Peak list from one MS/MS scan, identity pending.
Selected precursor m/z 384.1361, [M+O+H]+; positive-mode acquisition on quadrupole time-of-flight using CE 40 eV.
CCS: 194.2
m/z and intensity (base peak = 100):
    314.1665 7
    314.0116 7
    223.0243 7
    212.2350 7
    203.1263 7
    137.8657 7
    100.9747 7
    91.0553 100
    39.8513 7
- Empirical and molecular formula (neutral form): C20H21N3O2S
- Tentative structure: O=C(NCC1CCCN1Cc1ccccc1)c1cnc(-c2ccco2)s1
